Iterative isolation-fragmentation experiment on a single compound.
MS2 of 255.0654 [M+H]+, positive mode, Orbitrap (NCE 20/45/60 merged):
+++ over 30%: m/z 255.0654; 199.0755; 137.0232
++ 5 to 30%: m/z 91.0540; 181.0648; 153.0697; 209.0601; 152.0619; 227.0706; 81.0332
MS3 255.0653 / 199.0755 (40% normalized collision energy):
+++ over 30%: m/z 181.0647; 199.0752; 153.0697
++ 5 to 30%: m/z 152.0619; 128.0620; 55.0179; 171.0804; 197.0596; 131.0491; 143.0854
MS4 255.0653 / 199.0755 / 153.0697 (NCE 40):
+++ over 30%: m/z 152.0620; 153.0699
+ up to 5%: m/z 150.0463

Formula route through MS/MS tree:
C15H11O4+, minus C2O2 gives C13H11O2+, minus CH2O2 gives C12H9+
Q: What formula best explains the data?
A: C15H10O4
Q: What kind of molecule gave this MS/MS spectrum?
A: Phenylpropanoids and polyketides > Aurone flavonoids
Q: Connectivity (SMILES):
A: O=C1C(=Cc2ccc(O)cc2)Oc2cc(O)ccc21
Q: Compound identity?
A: Hispidol
